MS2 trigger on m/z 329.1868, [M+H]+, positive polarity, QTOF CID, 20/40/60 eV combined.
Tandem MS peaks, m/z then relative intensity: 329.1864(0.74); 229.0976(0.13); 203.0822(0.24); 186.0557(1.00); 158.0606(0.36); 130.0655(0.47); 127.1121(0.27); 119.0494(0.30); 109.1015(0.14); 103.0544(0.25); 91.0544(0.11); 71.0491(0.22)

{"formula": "C19H24N2O3", "smiles": "Cc1ccc(-c2ocnc2C(=O)NC(C)CCC2CCCO2)cc1"}
